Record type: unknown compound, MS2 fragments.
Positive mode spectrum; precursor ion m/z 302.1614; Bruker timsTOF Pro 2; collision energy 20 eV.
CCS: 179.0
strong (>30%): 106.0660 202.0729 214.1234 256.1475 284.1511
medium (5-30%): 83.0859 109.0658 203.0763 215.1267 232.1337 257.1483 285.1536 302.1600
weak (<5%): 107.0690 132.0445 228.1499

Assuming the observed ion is [M+H]+, M is 302.1614 - 1.0073 = 301.1541 Da.
Within 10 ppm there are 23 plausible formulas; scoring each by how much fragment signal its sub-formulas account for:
C15H19N5O2 +0.8 ppm, 88%
C12H20FN5O3 -3.0 ppm, 75%
C13H24N3O3P -4.7 ppm, 91%
Tie-break: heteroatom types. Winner C15H19N5O2 (+0.8 ppm, RDBE 9); runner-up C13H24N3O3P needs more element kinds.
Identify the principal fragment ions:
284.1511 C15H18N5O+, loss of water (H2O)
232.1337 C14H18NO2+, loss of CH2N4
214.1234 C14H16NO+, loss of CH4N4O
202.0729 C9H8N5O+, loss of C6H12O
132.0445 C8H6NO+, loss of C7H14N4O
109.0658 C7H9O+, loss of C8H11N5O
106.0660 C7H8N+, loss of C8H12N4O2
83.0859 C6H11+, loss of C9H9N5O2
What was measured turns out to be O=C(Nc1ccc(Cc2nnn[nH]2)cc1)C1(O)CCCCC1, i.e. C15H19N5O2.
